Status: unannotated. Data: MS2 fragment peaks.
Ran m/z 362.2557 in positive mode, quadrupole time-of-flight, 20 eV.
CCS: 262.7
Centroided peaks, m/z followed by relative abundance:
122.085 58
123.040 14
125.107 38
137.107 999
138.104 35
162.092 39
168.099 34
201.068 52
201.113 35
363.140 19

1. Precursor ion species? [M+H]+
2. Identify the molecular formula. C19H31N5O2
3. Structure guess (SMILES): C(C)(C)c1noc(C(NCc2c[nH]nc2C(C)(C)C)C2CCOCC2)n1
